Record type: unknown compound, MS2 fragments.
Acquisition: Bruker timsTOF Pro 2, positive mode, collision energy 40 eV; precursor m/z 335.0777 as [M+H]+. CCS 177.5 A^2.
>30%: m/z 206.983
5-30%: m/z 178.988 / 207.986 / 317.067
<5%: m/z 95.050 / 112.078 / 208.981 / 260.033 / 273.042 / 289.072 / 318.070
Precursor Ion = C14H15ClF3N2O2+
Neutral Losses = H2O (water) to 317.067
Formula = C14H14ClF3N2O2
Smiles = O=C1CCCC(CNC(=O)c2ccc(Cl)c(C(F)(F)F)c2)N1
